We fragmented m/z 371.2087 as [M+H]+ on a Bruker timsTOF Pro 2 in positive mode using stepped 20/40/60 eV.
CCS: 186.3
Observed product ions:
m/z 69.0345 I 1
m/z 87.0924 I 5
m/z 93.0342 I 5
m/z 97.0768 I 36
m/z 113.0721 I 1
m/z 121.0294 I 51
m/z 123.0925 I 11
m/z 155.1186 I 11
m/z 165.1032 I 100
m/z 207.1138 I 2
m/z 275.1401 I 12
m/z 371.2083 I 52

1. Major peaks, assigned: 275.1401 C15H19N2O3+; 165.1032 C9H13N2O+; 123.0925 C7H11N2+; 121.0294 C7H5O2+; 97.0768 C5H9N2+
2. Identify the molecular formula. C20H26N4O3
3. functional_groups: amide; phenol; benzene ring; piperazine; pyrazole
4. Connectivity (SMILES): c1(C)cc(C)nn1C(C)CC(=O)N1CCN(C(=O)c2ccc(O)cc2)CC1
